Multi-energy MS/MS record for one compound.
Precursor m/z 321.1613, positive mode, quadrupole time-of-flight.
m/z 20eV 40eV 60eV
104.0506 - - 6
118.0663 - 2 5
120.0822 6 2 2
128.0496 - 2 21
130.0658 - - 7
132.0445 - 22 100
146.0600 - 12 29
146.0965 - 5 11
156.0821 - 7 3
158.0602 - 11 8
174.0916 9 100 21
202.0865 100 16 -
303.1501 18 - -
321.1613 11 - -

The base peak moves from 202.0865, C12H12NO2+, at the lowest energy to 132.0445, C8H6NO+, at the highest.
Adduct: [M+H]+
Fragments: 303.1501 C17H20FN2O2+, 202.0865 C12H12NO2+, 174.0916 C11H12NO+, 158.0602 C10H8NO+, 146.0965 C10H12N+, 146.0600 C9H8NO+, 132.0445 C8H6NO+, 128.0496 C9H6N+
Formula: C17H21FN2O3
Name: 3-{3-[(2S,4S)-4-fluoro-2-(hydroxymethyl)pyrrolidin-1-yl]-3-oxopropyl}-1,2,3,4-tetrahydroquinolin-2-one
Smiles: O=C1Nc2ccccc2CC1CCC(=O)N1CC(F)CC1CO
